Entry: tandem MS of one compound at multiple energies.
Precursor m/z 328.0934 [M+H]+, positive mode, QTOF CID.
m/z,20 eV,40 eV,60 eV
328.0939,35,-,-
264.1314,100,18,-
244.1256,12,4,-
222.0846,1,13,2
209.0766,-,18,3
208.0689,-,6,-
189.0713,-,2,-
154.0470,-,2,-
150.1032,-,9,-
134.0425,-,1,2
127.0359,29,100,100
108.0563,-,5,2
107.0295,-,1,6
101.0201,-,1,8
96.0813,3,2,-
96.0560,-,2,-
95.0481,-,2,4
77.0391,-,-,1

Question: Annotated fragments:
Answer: 127.0359 C7H5F2+
Question: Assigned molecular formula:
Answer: C14H15F2N3O2S
Question: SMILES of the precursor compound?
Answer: O=S(=O)(Cc1ccc(F)cc1F)c1nnc2n1CCCCC2
